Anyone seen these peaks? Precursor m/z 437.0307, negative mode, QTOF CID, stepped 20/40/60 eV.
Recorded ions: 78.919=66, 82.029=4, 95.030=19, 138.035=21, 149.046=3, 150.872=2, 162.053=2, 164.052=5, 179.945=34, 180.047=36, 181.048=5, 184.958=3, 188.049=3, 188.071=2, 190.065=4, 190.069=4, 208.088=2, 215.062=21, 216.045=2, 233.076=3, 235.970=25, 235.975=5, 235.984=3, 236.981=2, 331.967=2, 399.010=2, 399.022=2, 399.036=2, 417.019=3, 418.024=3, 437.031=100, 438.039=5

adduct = [M-H]-
neutral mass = 438.0391
precursor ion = C19H16BrF2N2O3-
fragments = 235.970 C10H7BrNO-; 180.047 C9H7FNO2-; 179.945 C7H3BrN-; 164.052 C9H7FNO-; 95.030 C6H4F-; 82.029 C4H4NO-; 78.919 Br-
diagnostic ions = 78.919 = bromide
formula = C19H17BrF2N2O3
rdbe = 11
groups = amide; alcohol; benzene ring; pyrrolidine; aryl fluoride; aryl bromide
smiles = O=C(NCc1cc(Br)ccc1F)C1CC(O)CN1C(=O)c1ccc(F)cc1
name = N-[(5-bromo-2-fluorophenyl)methyl]-1-(4-fluorobenzoyl)-4-hydroxypyrrolidine-2-carboxamide
